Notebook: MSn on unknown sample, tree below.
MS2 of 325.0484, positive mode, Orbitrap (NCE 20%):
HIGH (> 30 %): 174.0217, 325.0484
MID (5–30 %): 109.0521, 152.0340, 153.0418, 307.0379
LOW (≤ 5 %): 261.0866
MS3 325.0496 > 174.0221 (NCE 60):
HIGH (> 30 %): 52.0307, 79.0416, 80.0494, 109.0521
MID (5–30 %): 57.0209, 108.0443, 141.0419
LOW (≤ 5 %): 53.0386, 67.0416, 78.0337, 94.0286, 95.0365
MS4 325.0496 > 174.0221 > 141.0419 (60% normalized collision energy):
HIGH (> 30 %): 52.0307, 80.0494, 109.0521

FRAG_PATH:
C13H13N2O6S+ -(C7H5NO3)-> C6H8NO3S+ -(HS)-> C6H7NO3+
ADDUCT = [M+H]+
FORMULA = C13H12N2O6S
SMILES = O=S(=O)(Nc1ccc(C(=O)O)cc1O)c1cncc(OC)c1
